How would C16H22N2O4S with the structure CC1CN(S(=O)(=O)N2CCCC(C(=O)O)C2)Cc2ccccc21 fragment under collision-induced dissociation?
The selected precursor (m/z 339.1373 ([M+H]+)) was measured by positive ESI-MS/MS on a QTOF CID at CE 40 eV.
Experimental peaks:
84.0817 57 C5H10N+
91.0547 8 C7H7+
105.0707 18 C8H9+
112.0765 12 C6H10NO+
117.0712 7 C9H9+
118.0730 11
129.0710 7 C10H9+
130.0680 9
131.0738 16 C9H9N+
131.0870 17 C10H11+
132.0826 6
144.0820 100 C10H10N+
146.0978 92 C10H12N+
148.0435 12 C5H10NO2S+
148.1130 18 C10H14N+
164.0389 60 C5H10NO3S+
210.0593 8 C10H12NO2S+
239.0853 9 C11H15N2O2S+
293.1329 22 C15H21N2O2S+
321.1277 11 C16H21N2O3S+
